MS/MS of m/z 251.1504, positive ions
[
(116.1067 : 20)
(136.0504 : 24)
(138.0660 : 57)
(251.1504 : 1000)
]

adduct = [M+H]+
formula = C12H18N4O2
fragments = 138.0660 C6H8N3O+
smiles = c1(C(=O)N2CCCC(OC)C2)cnc(C)nc1N
instrument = Orbitrap ID-X
collision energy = 20% (normalized)
